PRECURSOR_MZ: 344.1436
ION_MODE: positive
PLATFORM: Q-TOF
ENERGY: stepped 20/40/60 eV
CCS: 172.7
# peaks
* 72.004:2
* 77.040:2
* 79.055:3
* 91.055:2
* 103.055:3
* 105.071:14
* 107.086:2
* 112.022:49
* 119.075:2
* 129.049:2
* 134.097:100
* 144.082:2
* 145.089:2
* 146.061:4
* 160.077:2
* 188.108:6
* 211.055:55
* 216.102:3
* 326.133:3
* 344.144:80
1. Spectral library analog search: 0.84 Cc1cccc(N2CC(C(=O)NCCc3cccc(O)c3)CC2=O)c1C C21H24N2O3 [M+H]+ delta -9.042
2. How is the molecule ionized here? [M+H]+
3. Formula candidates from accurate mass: C18H21N3O2S (+2.6 ppm), C10H26ClN7S2 (-4.8 ppm), C20H19F2NO2 (-6.0 ppm), C19H22NO3P (+7.6 ppm); 60 CHNOPSFCl formulas within 10 ppm
4. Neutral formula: C18H21N3O2S
5. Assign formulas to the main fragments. 188.108 C12H14NO+, 146.061 C9H8NO+, 134.097 C9H12N+, 112.022 C5H6NS+, 105.071 C8H9+
6. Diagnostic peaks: 77.040 = phenyl
7. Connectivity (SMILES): Cc1csc(CNC(=O)C2CC(=O)N(c3cccc(C)c3C)C2)n1
